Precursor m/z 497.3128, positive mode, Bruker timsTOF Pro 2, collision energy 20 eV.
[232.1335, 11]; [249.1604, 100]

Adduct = [2M+H]+
Neutral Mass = 248.1525
Formula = C14H20N2O2
Smiles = CCC(C)(C)C(=O)Nc1ccc(C)c(C(N)=O)c1
